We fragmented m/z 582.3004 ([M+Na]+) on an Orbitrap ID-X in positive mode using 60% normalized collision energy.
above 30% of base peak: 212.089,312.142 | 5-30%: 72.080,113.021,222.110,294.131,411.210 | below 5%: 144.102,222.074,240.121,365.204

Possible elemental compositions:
C26H45N3O10 (+1.2 ppm), C25H50ClNO10 (-2.0 ppm), C29H51Cl2N3OS (-3.2 ppm); 103 CHNOPSFCl formulas within 5 ppm
Molecular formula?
C26H45N3O10
Give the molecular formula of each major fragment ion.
411.210 C18H32N2NaO7+, 294.131 C13H21NNaO5+, 222.110 C10H17NNaO3+, 212.089 C8H15NNaO4+, 72.080 C4H10N+
What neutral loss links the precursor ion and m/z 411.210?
C8H13NO3
Are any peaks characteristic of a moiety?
72.080 = valine immonium
Which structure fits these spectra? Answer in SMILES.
CC(O)C(=O)NC(C(=O)OC(C(=O)NC(C(=O)OC(C)C(=O)NC(C(=O)O)C(C)C)C(C)C)C(C)C)C(C)C
